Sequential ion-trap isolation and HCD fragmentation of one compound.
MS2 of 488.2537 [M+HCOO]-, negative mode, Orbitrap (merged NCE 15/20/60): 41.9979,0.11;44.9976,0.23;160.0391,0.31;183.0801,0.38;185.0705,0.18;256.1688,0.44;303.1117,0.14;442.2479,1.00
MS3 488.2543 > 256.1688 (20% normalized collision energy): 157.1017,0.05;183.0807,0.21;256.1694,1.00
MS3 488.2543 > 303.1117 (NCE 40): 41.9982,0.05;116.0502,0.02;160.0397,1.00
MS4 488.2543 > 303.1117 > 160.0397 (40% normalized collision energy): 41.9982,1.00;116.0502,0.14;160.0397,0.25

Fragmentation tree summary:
C29H34N3O4- -(C12H12N2O3)-> C17H22NO-
C29H34N3O4- -(C10H19NO2)-> C19H15N2O2- -(C10H9N)-> C9H6NO2-
From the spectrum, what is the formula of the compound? C28H33N3O2. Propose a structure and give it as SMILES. CCCCN1C(=O)c2ccccc2C(C(=O)NCCc2c[nH]c3ccccc23)C12CCCC2. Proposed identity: EiM08-30567.
